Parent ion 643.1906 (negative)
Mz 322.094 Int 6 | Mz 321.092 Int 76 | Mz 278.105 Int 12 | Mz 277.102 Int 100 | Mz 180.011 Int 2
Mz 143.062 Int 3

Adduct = [2M-H]-
Formula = C15H18N2O4S
Groups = carboxylic acid; nitrile; sulfonamide; benzene ring; piperidine
Name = 2-{1-[3-(cyanomethyl)benzenesulfonyl]piperidin-2-yl}acetic acid
Smiles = C1CCCN(S(=O)(=O)c2cccc(CC#N)c2)C1CC(=O)O
Instrument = Bruker timsTOF Pro 2
Collision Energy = 20/40/60 eV combined
Ccs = 237.1
